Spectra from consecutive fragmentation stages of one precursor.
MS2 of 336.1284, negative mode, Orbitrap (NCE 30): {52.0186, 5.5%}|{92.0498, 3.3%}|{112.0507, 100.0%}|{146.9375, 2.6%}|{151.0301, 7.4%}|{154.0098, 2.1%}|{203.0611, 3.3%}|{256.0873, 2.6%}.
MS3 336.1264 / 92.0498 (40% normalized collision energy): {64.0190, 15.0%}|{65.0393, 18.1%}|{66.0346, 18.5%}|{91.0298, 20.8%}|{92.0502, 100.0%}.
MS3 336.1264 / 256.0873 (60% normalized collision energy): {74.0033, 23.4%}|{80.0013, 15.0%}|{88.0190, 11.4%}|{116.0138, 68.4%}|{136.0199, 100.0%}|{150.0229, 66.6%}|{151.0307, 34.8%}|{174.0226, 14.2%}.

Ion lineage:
C15H16F2N5O2-, minus C9H10F2N4O2 gives C6H6N-
1. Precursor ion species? [M-H]-
2. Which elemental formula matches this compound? C15H17F2N5O2
3. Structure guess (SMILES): Fc1cccc(F)c1NC(=O)N1CCC(n2cc(COC)nn2)C1
